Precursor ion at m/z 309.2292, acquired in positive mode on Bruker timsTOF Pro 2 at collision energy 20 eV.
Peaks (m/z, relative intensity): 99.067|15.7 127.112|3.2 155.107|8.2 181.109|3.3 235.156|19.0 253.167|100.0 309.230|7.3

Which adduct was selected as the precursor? [M+H]+
Formula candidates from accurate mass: C16H28N4O2 (+2.3 ppm), C15H32O6 (+6.6 ppm), C11H26F2N8 (-9.5 ppm); 10 CHNOPSFCl formulas within 10 ppm
Formula: C16H28N4O2
For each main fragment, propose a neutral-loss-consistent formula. 253.167 C12H21N4O2+; 235.156 C12H19N4O+; 181.109 C8H13N4O+; 155.107 C9H15O2+; 99.067 C3H7N4+
Neutral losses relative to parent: C4H8 (butene) to 253.167
Please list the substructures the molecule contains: amide
Enter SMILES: n1cnn(C(C)(C)C)c1CNC(=O)C1CCCOC1C(C)C
